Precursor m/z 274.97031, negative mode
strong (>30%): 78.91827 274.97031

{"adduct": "[M-H]-", "neutral_mass": "275.9786", "formula": "C13H9BrO2", "smiles": "O=C(O)c1ccc(-c2cccc(Br)c2)cc1", "instrument": "Orbitrap ID-X", "collision_energy": "NCE 20"}
